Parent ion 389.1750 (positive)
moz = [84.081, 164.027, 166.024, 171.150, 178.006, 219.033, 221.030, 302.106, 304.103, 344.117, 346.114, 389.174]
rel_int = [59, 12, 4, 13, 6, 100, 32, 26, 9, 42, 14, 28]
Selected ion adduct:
[M+H]+
Which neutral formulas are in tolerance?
C20H25ClN4O2 (+2.9 ppm), C15H22F6N4O (-5.3 ppm), C17H35Cl2O3P (-6.1 ppm); 107 CHNOPSFCl formulas within 10 ppm
What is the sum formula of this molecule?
C20H25ClN4O2
Which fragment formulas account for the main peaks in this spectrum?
344.117 C18H19ClN3O2+; 302.106 C16H17ClN3O+; 219.033 C11H8ClN2O+; 171.150 C9H19N2O+; 84.081 C5H10N+
Annotated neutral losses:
C2H7N (dimethylamine or ethylamine) to 344.117
2D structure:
CCNC(=O)CC1CCCCN1C(=O)c1nc(-c2cccc(Cl)c2)[nH]c1C
Name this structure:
2-{1-[2-(3-chlorophenyl)-5-methyl-1H-imidazole-4-carbonyl]piperidin-2-yl}-N-ethylacetamide
Instrument:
Bruker timsTOF Pro 2
Energy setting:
20/40/60 eV combined
Collision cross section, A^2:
196.0
